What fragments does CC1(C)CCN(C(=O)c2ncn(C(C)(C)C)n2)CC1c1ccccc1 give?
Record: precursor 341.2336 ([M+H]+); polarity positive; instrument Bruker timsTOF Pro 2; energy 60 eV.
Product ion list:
69.009 2
91.055 78 C7H7+
96.020 100 C3H2N3O+
105.071 10 C8H9+
113.046 6
115.055 4 C9H7+
117.071 12 C9H9+
125.047 5 C4H5N4O+
131.087 7 C10H11+
216.139 3 C14H18NO+
